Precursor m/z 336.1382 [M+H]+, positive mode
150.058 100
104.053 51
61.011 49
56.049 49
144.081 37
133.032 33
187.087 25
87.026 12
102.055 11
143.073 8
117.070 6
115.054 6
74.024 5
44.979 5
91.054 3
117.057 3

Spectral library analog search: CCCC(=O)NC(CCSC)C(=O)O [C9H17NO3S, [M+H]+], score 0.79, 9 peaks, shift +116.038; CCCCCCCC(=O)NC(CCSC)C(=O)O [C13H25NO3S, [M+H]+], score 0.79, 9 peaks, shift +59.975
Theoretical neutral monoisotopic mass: 335.1304
Possible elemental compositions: C16H21N3O3S (+1.7 ppm), C14H23F2N3S2 (+2.3 ppm), C15H23ClFNO4 (+2.9 ppm), C10H22N7O2PS (+4.8 ppm); 30 CHNOPSFCl formulas within 5 ppm
Predicted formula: C16H21N3O3S
Peak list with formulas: 187.087 C11H11N2O+, 150.058 C5H12NO2S+, 144.081 C10H10N+, 133.032 C5H9O2S+, 104.053 C4H10NS+, 87.026 C4H7S+, 61.011 C2H5S+, 56.049 C3H6N+
Identify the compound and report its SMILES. CSCCC(NC(=O)NCCc1c[nH]c2ccccc12)C(=O)O
Instrument: Orbitrap ID-X, MSn scans merged into one pseudo-MS2
Collision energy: merged NCE 15/20/40/60
